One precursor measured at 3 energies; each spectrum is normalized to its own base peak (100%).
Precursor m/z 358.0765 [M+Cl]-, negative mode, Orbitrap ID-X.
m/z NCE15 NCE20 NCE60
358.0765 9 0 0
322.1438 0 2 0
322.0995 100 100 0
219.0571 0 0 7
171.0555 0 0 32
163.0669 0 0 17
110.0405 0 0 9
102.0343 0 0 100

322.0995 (C18H13FN3O2-) is most intense at low collision energy but is overtaken by 102.0343 (C7H4N-) at high collision energy.
1. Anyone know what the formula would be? C18H14FN3O2
2. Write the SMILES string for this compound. N#Cc1ccc(C(=O)NC2CCN(c3ccc(F)cc3)C2=O)cc1
3. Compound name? 4-cyano-N-[1-(4-fluorophenyl)-2-oxopyrrolidin-3-yl]benzamide
